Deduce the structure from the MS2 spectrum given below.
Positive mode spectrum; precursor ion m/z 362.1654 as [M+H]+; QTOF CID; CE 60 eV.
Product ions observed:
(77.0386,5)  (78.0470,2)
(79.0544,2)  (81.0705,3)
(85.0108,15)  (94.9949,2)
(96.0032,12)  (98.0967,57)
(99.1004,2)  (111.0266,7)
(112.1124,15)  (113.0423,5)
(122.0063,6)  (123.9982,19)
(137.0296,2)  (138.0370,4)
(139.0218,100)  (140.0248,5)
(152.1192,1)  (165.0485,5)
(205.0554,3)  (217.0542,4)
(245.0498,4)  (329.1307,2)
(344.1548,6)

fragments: 344.1548 C17H22N5OS+; 139.0218 C7H7OS+; 122.0063 C6H4NS+; 112.1124 C7H14N+; 111.0266 C6H7S+; 98.0967 C6H12N+; 96.0032 C5H4S+; 85.0108 C4H5S+
formula: C17H23N5O2S
groups: amide, thiophene
smiles: CCc1ccc(C(=O)Nc2ncn(CC(=O)N3CCCCCC3)n2)s1
